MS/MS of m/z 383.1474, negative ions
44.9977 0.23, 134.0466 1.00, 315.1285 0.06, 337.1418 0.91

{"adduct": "[M+HCOO]-", "formula": "C17H18N6O2", "precursor_ion": "C18H19N6O4-", "diagnostic_ions": "134.0466 = deprotonated adenine", "groups": "amide; benzene ring; imidazole; pyrimidine", "smiles": "Nc1ncnc2c1ncn2CCC(=O)NC1COc2ccccc2C1", "instrument": "Orbitrap ID-X", "collision_energy": "20% (normalized)"}
